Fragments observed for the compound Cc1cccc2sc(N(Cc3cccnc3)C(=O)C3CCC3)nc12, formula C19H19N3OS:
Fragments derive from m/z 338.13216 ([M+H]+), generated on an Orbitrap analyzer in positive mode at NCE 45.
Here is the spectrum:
55.05416:243[C4H7+] 91.05381:93 92.04937:382[C6H6N+] 93.05721:334[C6H7N+] 150.03717:175[C8H8NS+] 164.04029:116[C8H8N2S+] 239.06403:796[C14H11N2S+] 255.08272:421 256.09054:999[C14H14N3S+] 292.09077:311[C17H14N3S+] 310.10138:203[C17H16N3OS+] 338.13232:148[C19H20N3OS+]
